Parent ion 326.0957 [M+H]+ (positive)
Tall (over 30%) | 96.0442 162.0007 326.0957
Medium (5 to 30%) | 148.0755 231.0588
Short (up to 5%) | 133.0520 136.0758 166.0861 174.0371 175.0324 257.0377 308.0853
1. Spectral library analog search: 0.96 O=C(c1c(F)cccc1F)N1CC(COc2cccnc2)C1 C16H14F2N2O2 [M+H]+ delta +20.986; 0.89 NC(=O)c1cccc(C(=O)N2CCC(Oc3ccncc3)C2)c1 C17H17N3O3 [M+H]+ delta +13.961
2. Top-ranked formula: C17H15N3O2S
3. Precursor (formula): C17H16N3O2S+
4. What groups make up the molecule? amide; benzene ring; pyridine; thiazole
5. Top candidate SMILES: O=C(c1ccc2ncsc2c1)N1CC(COc2cccnc2)C1
6. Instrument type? Orbitrap ID-X
7. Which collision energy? NCE 30
